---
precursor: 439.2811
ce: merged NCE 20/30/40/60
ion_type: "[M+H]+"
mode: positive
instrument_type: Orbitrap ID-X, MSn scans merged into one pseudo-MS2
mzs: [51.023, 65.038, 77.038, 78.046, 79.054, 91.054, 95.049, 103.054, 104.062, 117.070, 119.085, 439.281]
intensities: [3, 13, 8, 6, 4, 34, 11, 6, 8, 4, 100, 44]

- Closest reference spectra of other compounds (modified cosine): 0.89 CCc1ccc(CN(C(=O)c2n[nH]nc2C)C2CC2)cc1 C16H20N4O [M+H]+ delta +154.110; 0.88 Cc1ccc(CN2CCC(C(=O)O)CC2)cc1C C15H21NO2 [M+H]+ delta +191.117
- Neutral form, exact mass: 438.2743
- Which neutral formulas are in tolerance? C24H34N6O2 (-1.1 ppm), C19H37F3N6S (-3.3 ppm), C25H43O2PS (+3.8 ppm), C22H47O2PS2 (-3.8 ppm), C17H39N6O5P (+4.3 ppm); 35 CHNOPSFCl formulas within 5 ppm
- Neutral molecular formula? C24H34N6O2
- Can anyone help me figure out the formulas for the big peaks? 119.085 C9H11+; 91.054 C7H7+; 65.038 C5H5+
- Count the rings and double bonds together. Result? 11
- Annotation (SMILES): Cc1ccc(C)c(CN2CCN(c3nc4c(c(=O)[nH]c(=O)n4C)n3CCC(C)C)CC2)c1
